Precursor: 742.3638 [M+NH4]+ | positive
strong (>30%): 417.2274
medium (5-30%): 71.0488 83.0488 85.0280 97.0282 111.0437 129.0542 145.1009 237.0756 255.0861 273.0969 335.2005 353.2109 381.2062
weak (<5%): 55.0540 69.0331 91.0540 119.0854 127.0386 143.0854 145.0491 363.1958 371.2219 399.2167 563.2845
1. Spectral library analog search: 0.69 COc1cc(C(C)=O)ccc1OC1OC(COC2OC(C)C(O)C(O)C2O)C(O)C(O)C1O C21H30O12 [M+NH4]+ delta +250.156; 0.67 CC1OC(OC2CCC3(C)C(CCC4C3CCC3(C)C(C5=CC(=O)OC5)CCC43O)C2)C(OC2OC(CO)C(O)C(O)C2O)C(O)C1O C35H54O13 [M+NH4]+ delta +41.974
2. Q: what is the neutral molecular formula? C36H52O15
3. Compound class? Steroids and steroid derivatives / Steroid lactones
4. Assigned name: Hellebrin
5. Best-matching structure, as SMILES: CC1OC(OC2CCC3(C=O)C4CCC5(C)C(c6ccc(=O)oc6)CCC5(O)C4CCC3(O)C2)C(O)C(O)C1OC1OC(CO)C(O)C(O)C1O
6. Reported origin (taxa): Helleborus purpurascens, Helleborus odorus, Helleborus viridis and 1 more
7. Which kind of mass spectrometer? Orbitrap ID-X
8. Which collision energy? NCE 15/20/60 merged
